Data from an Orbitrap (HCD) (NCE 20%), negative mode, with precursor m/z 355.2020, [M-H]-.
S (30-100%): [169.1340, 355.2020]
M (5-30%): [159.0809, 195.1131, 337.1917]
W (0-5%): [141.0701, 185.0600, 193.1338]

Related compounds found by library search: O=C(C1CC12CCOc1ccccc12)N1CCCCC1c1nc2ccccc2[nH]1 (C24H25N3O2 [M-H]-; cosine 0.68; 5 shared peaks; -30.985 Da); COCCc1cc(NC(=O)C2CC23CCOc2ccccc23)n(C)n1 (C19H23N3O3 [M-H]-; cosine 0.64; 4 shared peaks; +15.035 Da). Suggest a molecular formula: C21H28N2O3. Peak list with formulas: 337.1917 C21H25N2O2-; 169.1340 C9H17N2O-; 159.0809 C11H11O-. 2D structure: C1COc2ccccc2C12CC2C(=O)NC1(C(N)=O)CCC(C)(C)CC1.
